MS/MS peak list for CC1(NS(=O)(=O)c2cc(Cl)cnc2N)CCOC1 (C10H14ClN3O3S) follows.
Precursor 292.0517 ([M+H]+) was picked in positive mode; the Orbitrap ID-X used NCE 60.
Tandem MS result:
strong (>30%): 127.005 [C5H4ClN2+] 43.018 [C2H3O+]
medium (5-30%): 127.989 115.005 102.010 99.995 92.037 [C5H4N2+] 90.010 85.064 [C5H9O+] 82.028 [C4H4NO+] 57.070 [C4H9+]
weak (<5%): 118.005
